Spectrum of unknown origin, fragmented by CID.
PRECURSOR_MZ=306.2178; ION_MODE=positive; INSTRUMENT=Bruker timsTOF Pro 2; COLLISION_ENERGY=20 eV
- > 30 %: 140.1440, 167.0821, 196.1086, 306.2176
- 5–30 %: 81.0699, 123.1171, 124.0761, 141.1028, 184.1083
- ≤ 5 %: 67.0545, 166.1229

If [M+H]+ is correct, the neutral compound is 306.2178 - 1.0073 = 305.2105 Da.
9 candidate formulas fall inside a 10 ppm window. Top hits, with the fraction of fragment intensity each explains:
C17H27N3O2 +0.6 ppm, 100%
C10H27N9S -1.6 ppm, 88%
C12H28ClN7 +3.4 ppm, 54%
Record: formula C17H27N3O2; mass accuracy +0.6 ppm; RDBE 6; chosen by fragment support.
Key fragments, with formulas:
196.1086 C9H14N3O2+, loss of C8H14
167.0821 C8H11N2O2+, loss of C9H17N
141.1028 C7H13N2O+, loss of C10H15NO
140.1440 C9H18N+, loss of C8H10N2O2
123.1171 C9H15+, loss of C8H13N3O2
Putative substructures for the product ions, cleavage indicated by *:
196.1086 *C(*)NC(=O)NCCc1c(C)noc1C
167.0821 *C(=O)NCCc1c(C)noc1C
141.1028 *NCCc1c(C)noc1C
140.1440 *NC1CC1C1CCCCC1
The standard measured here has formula C17H27N3O2 and structure C(CNC(=O)NC1CC1C1CCCCC1)c1c(C)noc1C.
